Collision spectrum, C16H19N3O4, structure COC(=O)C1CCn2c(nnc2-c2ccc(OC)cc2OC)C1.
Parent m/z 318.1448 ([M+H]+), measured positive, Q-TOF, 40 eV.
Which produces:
strong (>30%): 244.1088 [C13H14N3O2+] 318.1451 [C16H20N3O4+]
medium (5-30%): 243.1009 303.1223 [C15H17N3O4+] 242.0936 [C13H12N3O2+] 258.1247 [C14H16N3O2+] 260.1041 [C13H14N3O3+] 302.1142 [C15H16N3O4+]
weak (<5%): 190.0749 286.1192 [C15H16N3O3+] 271.0964 226.0986 [C13H12N3O+]
